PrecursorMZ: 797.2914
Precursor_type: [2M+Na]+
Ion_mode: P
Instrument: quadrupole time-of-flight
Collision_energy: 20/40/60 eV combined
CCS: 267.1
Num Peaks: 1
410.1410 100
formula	C19H19F2N5O2
